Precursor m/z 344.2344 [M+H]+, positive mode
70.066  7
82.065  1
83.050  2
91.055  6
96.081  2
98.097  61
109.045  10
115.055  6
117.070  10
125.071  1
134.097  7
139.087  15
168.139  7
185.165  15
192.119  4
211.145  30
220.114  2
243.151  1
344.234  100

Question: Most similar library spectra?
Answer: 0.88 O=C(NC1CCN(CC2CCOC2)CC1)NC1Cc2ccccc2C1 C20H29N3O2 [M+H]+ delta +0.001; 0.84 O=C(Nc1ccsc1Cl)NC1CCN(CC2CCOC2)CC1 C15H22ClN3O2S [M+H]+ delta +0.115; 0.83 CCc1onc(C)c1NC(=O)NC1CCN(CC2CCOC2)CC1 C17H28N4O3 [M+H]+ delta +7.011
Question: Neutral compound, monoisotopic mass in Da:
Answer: 343.2260
Question: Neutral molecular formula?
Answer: C20H29N3O2
Question: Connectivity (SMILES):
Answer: C1OCCC1CN1CCC(NC(=O)NC2CC2c2ccccc2)CC1
Question: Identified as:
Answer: 1-{1-[(oxolan-3-yl)methyl]piperidin-4-yl}-3-(2-phenylcyclopropyl)urea
Question: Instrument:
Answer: Bruker timsTOF Pro 2
Question: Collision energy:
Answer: stepped 20/40/60 eV
Question: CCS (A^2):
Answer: 189.4
